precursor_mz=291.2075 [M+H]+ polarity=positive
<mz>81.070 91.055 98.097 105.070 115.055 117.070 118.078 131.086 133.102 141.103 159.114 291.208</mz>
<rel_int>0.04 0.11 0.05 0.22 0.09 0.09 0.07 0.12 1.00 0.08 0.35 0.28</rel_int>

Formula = C17H26N2O2
Fragments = 159.114 C7H15N2O2+; 133.102 C10H13+; 131.086 C10H11+; 105.070 C8H9+; 91.055 C7H7+
Smiles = C1CC(NC(=O)NC(C)c2cc(C)cc(C)c2)CCC1O
Instrument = Bruker timsTOF Pro 2
Collision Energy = stepped 20/40/60 eV
Ccs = 175.9
